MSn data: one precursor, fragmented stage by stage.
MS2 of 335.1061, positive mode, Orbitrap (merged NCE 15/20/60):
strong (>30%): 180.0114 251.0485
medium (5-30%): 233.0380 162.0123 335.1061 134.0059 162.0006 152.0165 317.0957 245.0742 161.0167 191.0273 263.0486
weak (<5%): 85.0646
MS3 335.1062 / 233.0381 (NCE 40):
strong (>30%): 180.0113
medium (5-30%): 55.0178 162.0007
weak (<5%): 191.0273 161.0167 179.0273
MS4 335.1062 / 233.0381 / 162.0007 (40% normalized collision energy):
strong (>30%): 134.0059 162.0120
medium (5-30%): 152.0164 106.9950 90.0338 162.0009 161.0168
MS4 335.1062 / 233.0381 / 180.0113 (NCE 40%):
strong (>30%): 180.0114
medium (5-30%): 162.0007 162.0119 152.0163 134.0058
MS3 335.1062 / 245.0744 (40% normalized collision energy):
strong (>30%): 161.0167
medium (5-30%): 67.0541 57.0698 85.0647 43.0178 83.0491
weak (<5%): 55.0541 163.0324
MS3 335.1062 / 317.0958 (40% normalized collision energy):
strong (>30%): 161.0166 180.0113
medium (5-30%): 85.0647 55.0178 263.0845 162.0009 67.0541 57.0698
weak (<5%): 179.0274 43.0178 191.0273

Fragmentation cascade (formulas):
C16H19N2O4S+, minus C5H10O2 gives C11H9N2O2S+, minus C3H5NO gives C8H4NOS+
C16H19N2O4S+, minus C5H10O2 gives C11H9N2O2S+, minus C3H3N gives C8H6NO2S+
C16H19N2O4S+, minus C3H6O3 gives C13H13N2OS+
C16H19N2O4S+, minus H2O gives C16H17N2O3S+
Question: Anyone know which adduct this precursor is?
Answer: [M+H]+
Question: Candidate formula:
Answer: C16H18N2O4S
Question: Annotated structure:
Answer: O=C(O)CCN(C(=O)c1cccc2scnc12)C1CCOCC1
